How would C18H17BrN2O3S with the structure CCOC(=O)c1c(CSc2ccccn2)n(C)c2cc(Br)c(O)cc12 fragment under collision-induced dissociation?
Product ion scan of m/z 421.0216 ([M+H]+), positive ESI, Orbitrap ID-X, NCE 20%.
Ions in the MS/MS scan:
>30%: 310.007 | 5-30%: 281.976 / 374.980
